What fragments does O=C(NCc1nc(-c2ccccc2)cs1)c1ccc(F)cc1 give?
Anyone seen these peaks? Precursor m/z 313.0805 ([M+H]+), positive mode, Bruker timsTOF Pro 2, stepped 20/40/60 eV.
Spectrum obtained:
313.0812 30 C17H14FN2OS+
176.0349 2
174.0377 40 C10H8NS+
134.0189 39
123.0245 100 C7H4FO+
95.0294 56 C6H4F+
75.0228 8 C6H3+
74.0151 4 C6H2+
Ion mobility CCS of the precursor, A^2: 172.1
